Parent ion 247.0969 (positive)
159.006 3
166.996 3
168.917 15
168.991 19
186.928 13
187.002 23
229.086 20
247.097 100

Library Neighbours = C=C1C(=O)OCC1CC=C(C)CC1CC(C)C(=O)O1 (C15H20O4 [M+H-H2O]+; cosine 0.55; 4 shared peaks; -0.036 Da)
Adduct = [M+H]+
Neutral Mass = 246.0892
Candidate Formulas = C14H14O4 (+1.7 ppm), C9H17F3O2S (-2.1 ppm), C12H16F2OS (+2.6 ppm); 8 CHNOPSFCl formulas within 5 ppm
Formula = C14H14O4
Class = Coumarins and derivatives / Pyranocoumarins
Name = Decursinol
Smiles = OC1Cc2cc3ccc(=O)oc3cc2OC1(C)C
Instrument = Orbitrap ID-X
Collision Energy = 20% (normalized)
